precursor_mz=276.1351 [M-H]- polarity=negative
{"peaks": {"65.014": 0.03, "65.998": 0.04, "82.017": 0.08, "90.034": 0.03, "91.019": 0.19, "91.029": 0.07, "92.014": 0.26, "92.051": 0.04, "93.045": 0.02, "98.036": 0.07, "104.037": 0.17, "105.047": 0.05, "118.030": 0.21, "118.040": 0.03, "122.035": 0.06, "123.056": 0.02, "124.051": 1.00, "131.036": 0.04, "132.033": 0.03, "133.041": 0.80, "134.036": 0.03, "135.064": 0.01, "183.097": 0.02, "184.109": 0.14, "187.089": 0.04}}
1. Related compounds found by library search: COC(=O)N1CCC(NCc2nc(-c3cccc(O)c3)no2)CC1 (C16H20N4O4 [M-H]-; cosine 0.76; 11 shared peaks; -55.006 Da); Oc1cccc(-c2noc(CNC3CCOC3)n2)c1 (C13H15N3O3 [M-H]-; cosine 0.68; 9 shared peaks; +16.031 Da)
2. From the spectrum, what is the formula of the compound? C14H19N3O3
3. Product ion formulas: 133.041 C7H5N2O-; 124.051 C5H6N3O-; 91.019 C6H3O-
4. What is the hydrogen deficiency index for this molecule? 7
5. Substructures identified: phenol, methoxy, secondary amine, benzene ring
6. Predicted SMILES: CCC(COC)NCc1nc(-c2cccc(O)c2)no1
7. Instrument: Bruker timsTOF Pro 2
8. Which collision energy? 60 eV
9. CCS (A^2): 173.2
